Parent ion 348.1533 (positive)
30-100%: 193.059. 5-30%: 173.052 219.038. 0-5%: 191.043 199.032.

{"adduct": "[M+H]+", "formula": "C15H20F3N3O3", "smiles": "CC(NC(=O)Nc1cccn(CC(F)(F)F)c1=O)C1CCOCC1", "name": "1-[1-(oxan-4-yl)ethyl]-3-[2-oxo-1-(2,2,2-trifluoroethyl)-1,2-dihydropyridin-3-yl]urea", "instrument": "Bruker timsTOF Pro 2", "collision_energy": "40 eV", "ccs": "177.9"}
